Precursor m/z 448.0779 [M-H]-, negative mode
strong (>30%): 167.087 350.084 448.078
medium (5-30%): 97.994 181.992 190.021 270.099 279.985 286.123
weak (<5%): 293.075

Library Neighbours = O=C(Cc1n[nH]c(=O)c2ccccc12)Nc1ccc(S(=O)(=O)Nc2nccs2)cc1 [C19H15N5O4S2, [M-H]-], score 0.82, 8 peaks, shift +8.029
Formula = C23H19N3O3S2
Precursor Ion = C23H18N3O3S2-
Fragments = 350.084 C20H16NO3S-, 286.123 C20H16NO-, 279.985 C10H6N3O3S2-, 181.992 C7H4NO3S-, 167.087 C13H11-, 97.994 C3H2N2S-
Smiles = s1ccnc1NS(=O)(=O)c1ccc(NC(=O)C(c2ccccc2)c2ccccc2)cc1
Instrument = Orbitrap ID-X
Collision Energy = NCE 30
